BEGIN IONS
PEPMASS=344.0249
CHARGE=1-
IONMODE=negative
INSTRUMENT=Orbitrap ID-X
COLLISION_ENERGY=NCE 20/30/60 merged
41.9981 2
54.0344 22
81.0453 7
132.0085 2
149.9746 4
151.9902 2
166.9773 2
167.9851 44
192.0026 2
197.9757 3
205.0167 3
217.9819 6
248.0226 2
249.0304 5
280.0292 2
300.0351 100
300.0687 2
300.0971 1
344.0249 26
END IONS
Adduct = [M-H]-
Precursor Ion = C13H9ClF2N3O4-
Formula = C13H10ClF2N3O4
Rdbe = 9
Smiles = Cn1ncc(C(=O)O)c1C(=O)Nc1ccc(OC(F)F)c(Cl)c1
